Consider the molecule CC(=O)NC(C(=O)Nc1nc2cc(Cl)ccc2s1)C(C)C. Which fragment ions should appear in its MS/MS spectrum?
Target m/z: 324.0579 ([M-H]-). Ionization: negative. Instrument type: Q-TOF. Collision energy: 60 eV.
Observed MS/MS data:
115.0292 [2%]; 119.9911 [6%]; 147.0005 [9%]; 151.0065 [6%]; 157.9821 [5%]; 167.9667 [4%]; 181.9717 [18%]; 182.9785 [100%]
